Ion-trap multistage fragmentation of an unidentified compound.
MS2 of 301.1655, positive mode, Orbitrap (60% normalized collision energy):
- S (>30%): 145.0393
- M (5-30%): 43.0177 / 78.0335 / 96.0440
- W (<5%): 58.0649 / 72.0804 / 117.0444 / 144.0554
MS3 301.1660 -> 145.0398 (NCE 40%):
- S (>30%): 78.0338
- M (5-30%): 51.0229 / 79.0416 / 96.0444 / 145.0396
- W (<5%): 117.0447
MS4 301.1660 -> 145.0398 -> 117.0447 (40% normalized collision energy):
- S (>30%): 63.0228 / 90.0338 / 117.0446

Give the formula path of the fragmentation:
C16H21N4O2+ -(C8H16N2O)-> C8H5N2O+ -(CO)-> C7H5N2+
Question: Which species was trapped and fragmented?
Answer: [M+H]+
Question: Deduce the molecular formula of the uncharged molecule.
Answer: C16H20N4O2
Question: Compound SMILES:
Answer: Cc1onc(-c2cccnc2)c1C(=O)N1CCCN(C)CC1
